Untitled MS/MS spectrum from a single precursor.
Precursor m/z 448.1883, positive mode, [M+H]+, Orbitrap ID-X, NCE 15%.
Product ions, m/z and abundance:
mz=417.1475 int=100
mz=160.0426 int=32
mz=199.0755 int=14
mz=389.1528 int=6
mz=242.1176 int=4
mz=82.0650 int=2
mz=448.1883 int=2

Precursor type [M+H]+; M(neutral) = 448.1883 - 1.0073 = 447.1810 Da.
formula_candidates=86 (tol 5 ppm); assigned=C22H29N3O5S; error=-4.0 ppm; rdbe=10
Breaking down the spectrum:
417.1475 C21H25N2O5S+, loss of methylamine (CH5N)
389.1528 C20H25N2O4S+, loss of C2H5NO
242.1176 C15H16NO2+, loss of C7H14N2O3S
199.0755 C13H11O2+, loss of C9H19N3O3S
160.0426 C6H10NO2S+, loss of C16H20N2O3
Bond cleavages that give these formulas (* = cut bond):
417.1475 *C(=O)CN(CC1CCN(S(C)(=O)=O)C1)C(=O)c1ccc(-c2ccc(CC)cc2)o1
389.1528 *CN(CC1CCN(S(C)(=O)=O)C1)C(=O)c1ccc(-c2ccc(CC)cc2)o1
242.1176 *CN(C*)C(=O)c1ccc(-c2ccc(CC)cc2)o1
199.0755 *C(=O)c1ccc(-c2ccc(CC)cc2)o1
Correct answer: CCc1ccc(-c2ccc(C(=O)N(CC(=O)NC)CC3CCN(S(C)(=O)=O)C3)o2)cc1 with formula C22H29N3O5S
